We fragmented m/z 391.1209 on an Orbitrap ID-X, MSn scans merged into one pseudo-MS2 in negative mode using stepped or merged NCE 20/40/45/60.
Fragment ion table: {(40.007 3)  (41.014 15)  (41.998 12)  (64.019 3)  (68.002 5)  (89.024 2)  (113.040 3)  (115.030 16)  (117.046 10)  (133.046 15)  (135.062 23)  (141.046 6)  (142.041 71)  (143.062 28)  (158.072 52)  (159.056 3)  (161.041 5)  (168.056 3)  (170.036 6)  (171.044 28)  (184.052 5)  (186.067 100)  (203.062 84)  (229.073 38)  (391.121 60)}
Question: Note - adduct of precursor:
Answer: [M-H]-
Question: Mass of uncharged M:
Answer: 392.1285
Question: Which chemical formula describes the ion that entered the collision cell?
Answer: C21H16FN4O3-
Question: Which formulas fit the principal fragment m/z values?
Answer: 203.062 C11H8FN2O-; 186.067 C10H8N3O-; 158.072 C9H8N3-
Question: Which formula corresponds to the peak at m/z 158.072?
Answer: C9H8N3-
Question: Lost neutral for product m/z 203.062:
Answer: C10H8N2O2
Question: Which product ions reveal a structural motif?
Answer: 41.998 = cyanate
Question: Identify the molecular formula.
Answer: C21H17FN4O3
Question: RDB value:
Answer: 15
Question: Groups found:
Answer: imide; urea; benzene ring; aryl fluoride
Question: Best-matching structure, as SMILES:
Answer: CC1(c2cccc(-c3noc(C4CC4c4ccc(F)cc4)n3)c2)NC(=O)NC1=O
